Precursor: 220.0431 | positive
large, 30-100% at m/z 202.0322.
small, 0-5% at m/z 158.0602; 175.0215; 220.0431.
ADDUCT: [M+H]+
FORMULA: C11H9NO2S
FRAGMENTS: 202.0322 C11H8NOS+
NEUTRAL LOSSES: H2O (water) to 202.0322
SMILES: O=C(O)c1ncsc1Cc1ccccc1
INSTRUMENT: Orbitrap ID-X
COLLISION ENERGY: NCE 20%
